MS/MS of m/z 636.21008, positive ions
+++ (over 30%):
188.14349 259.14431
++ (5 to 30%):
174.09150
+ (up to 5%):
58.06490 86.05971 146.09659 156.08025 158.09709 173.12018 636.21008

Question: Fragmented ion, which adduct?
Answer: [M+H]+
Question: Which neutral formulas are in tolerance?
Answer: C29H32F3N5O6S (+0.4 ppm), C18H38FN3O20 (-0.7 ppm), C30H28F3N9O2S (-1.7 ppm), C30H39ClF4NO3PS (+2.4 ppm), C28H40Cl2FN3O6S (+4.6 ppm); 428 CHNOPSFCl formulas within 5 ppm
Question: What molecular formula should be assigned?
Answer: C29H32F3N5O6S
Question: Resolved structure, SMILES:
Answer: Cc1cc(N2C(=O)NC(=O)C2(C)C)cc(C)c1CCS(=O)(=O)N1CCC2(CC1)N=C(c1ccc(OC(F)(F)F)cc1)NC2=O
Question: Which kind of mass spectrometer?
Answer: Orbitrap ID-X
Question: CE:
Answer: merged NCE 20/45/60
